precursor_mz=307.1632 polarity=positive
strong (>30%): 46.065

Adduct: [M+Na]+
Formula: C14H24N2O4
Groups: amide; alcohol; piperidine
Name: 1-cyclopropanecarbonyl-N-(2,3-dihydroxy-2-methylpropyl)piperidine-3-carboxamide
Smiles: N(CC(C)(O)CO)C(=O)C1CCCN(C(=O)C2CC2)C1
Instrument: Orbitrap ID-X
Collision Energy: 45% (normalized)
